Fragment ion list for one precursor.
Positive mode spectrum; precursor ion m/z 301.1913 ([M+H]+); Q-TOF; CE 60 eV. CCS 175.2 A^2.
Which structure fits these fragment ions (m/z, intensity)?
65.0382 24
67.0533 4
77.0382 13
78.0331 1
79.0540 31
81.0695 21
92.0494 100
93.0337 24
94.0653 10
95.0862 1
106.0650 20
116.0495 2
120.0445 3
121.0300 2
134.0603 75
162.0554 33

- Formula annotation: C18H24N2O2
- Putative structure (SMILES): CC(=O)Nc1cccc(C(=O)N2CCCC3CCCCC32)c1
